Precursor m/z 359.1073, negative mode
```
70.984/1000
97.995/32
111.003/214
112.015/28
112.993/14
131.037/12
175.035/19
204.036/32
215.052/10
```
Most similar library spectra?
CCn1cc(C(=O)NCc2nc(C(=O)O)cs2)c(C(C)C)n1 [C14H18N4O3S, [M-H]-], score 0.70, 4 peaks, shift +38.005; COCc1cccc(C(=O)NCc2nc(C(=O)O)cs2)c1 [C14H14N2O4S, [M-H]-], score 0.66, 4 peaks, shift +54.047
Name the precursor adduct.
[M-H]-
What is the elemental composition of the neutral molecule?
C18H20N2O4S
Major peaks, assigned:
111.003 C4H3N2S-
Can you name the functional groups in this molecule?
carboxylic acid; amide; methoxy; benzene ring; thiazole
Structure, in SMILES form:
C(NC(=O)C1(c2cccc(OC)c2)CCCC1)c1nc(C(=O)O)cs1
Instrument:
Bruker timsTOF Pro 2
Which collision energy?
60 eV
CCS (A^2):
186.9
